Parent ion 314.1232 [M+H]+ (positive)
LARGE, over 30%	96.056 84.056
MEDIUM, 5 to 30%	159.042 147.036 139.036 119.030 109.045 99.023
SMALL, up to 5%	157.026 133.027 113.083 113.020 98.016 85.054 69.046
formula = C13H14F3N5O
precursor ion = C13H15F3N5O+
smiles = CC(NC(=O)NCc1ncnn1C)c1cc(F)c(F)c(F)c1
instrument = Bruker timsTOF Pro 2
collision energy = 60 eV
ccs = 170.6
